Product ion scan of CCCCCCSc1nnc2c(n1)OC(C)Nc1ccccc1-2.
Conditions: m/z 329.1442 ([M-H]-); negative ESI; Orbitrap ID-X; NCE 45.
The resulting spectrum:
57.9755 | 100
116.0507 | 13
154.0538 | 14
186.0676 | 12
201.0243 | 9
227.0401 | 13
245.0508 | 24
285.1188 | 19
